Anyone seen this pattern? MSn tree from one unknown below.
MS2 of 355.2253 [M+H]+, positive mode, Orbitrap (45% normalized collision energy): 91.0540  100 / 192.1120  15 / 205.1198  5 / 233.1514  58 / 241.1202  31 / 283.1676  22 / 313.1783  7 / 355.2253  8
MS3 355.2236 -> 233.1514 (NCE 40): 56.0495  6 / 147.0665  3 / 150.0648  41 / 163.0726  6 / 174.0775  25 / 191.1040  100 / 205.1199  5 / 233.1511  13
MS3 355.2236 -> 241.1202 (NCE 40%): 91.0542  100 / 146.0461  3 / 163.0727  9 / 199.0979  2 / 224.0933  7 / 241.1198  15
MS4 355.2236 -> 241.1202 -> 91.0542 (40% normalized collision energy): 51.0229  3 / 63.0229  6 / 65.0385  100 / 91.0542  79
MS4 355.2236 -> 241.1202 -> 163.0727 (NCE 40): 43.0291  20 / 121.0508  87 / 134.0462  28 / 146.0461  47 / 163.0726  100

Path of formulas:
C19H27N6O+ -(C8H10O)-> C11H17N6+
C19H27N6O+ -(C7H14O)-> C12H13N6+ -(C5H6N6)-> C7H7+
Question: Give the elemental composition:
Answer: C19H26N6O
Question: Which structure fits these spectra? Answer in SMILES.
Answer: CCC(CO)Nc1nc(NCc2ccccc2)c2ncn(C(C)C)c2n1
Question: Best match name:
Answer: roscovitine
